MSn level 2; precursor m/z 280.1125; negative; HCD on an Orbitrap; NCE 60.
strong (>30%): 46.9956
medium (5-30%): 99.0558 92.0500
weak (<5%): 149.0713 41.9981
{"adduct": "[M-H]-", "formula": "C13H19N3O2S", "precursor_ion": "C13H18N3O2S-", "diagnostic_ions": "41.9981 = cyanate", "smiles": "CSCCC(N)C(=O)Nc1cccc(C(=O)NC)c1"}
